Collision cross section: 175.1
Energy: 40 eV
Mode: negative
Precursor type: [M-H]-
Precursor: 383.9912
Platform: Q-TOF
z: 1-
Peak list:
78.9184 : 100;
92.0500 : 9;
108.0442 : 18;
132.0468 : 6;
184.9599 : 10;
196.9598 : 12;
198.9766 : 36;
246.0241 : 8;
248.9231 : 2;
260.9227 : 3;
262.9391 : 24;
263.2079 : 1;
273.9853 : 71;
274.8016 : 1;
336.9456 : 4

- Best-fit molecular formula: C15H16BrNO4S
- Product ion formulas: 262.9391 C8H8BrO3S-; 260.9227 C8H6BrO3S-; 198.9766 C8H8BrO-; 196.9598 C8H6BrO-; 184.9599 C7H6BrO-; 108.0442 C6H6NO-; 92.0500 C6H6N-; 78.9184 Br-
- Precursor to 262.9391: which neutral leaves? C7H7NO
- Structurally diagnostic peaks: 78.9184 = bromide
- What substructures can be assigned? methoxy, aniline nitrogen, sulfonamide, benzene ring, aryl bromide
- Identify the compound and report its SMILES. COc1ccccc1NS(=O)(=O)c1cc(Br)c(C)cc1OC
